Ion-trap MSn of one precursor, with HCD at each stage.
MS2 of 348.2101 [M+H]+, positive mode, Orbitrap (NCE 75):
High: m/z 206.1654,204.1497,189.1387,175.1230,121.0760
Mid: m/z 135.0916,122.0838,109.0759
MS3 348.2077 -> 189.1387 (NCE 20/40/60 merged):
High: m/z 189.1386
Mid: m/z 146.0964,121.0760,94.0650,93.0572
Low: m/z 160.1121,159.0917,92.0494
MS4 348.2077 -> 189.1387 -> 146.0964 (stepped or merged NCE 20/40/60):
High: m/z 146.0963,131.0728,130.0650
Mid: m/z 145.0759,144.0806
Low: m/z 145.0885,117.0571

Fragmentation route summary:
C19H30N3OS+ -(C7H13NOS)-> C12H17N2+ -(C2H5N)-> C10H12N+
FORMULA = C19H29N3OS
SMILES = Cc1cc(N2CCC(CNC(=O)CSC3CCCC3)CC2)ccn1
